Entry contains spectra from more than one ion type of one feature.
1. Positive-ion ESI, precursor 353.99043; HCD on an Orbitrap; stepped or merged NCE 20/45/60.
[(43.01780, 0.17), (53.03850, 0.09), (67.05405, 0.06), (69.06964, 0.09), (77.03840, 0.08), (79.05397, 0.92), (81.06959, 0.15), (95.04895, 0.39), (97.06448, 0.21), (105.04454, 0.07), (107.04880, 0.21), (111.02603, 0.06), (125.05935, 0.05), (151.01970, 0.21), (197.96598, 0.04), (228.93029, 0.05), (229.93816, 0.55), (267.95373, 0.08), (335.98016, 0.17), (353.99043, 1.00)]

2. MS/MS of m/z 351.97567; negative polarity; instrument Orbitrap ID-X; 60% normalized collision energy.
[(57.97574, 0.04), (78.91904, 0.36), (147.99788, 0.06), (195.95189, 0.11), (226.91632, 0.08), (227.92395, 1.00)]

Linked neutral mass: 352.9832 from 353.99043 as [M+H]+, 352.9829 from 351.97567 as [M-H]-
- Which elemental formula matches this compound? C13H12BrN3O2S
- Fragmentation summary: from the [M-H]- precursor, 227.92395 C6H3BrN3S-, 195.95189 C6H3BrN3-, 147.99788 C6H2N3S-, 78.91904 Br-
- In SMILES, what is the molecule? c12cc(Br)cnc1nc(SCC1CC3(CC3)C(=O)O1)[nH]2
